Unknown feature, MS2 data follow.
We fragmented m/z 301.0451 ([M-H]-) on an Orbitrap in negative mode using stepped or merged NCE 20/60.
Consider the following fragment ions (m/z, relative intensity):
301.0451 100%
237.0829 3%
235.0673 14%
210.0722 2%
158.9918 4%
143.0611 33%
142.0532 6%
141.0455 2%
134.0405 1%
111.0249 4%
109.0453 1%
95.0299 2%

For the [M-H]- case the neutral comes to 301.0451 + 1.0073 = 302.0524 Da.
Of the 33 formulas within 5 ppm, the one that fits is C15H11FN2O2S (-0.5 ppm, RDBE 11).
Explaining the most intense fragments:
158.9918 C6H4FO2S-, loss of C9H6N2
143.0611 C9H7N2-, loss of C6H3FO2S
142.0532 C9H6N2-, loss of C6H4FO2S
Explained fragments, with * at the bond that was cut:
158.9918 *S(=O)(=O)c1ccc(F)cc1
143.0611 *Nc1cnc2ccccc2c1
142.0532 *Nc1cnc2ccccc2c1
Compound: 4-FLUORO-N-(QUINOLIN-3-YL)BENZENESULFONAMIDE. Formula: C15H11FN2O2S. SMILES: c1nc2ccccc2cc1NS(=O)(=O)c1ccc(F)cc1.
